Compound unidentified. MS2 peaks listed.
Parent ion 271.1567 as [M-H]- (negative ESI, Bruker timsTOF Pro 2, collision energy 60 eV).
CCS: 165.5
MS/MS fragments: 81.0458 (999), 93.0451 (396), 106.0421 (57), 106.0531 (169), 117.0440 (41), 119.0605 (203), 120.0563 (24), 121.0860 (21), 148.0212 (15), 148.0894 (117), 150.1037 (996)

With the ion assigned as [M-H]-, the free molecule has mass 271.1567 + 1.0073 = 272.1640.
Candidate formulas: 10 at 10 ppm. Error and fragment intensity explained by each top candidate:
C15H20N4O +1.0 ppm, 99%
C12H21FN4O2 -3.2 ppm, 98%
C13H25N2O2P -5.1 ppm, 97%
best_formula=C15H20N4O ppm_error=+1.0 rdbe=8
Fragment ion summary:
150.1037 C8H12N3-, loss of C7H7NO
119.0605 C7H7N2-, loss of C8H12N2O
106.0531 C6H6N2-, loss of C9H13N2O
93.0451 C5H5N2-, loss of C10H14N2O
81.0458 C4H5N2-, loss of C11H14N2O
So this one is 1-(2-ethyl-1H-pyrrole-3-carbonyl)-3-(1H-pyrazol-5-yl)piperidine, C15H20N4O, with SMILES CCc1[nH]ccc1C(=O)N1CCCC(c2ccn[nH]2)C1.
